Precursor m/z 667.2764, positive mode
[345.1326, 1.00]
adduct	[2M+Na]+
neutral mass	322.1430
formula	C18H18N4O2
fragments	345.1326 C18H18N4NaO2+
rdbe	12
instrument	Bruker timsTOF Pro 2
collision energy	20 eV
ccs	257.9
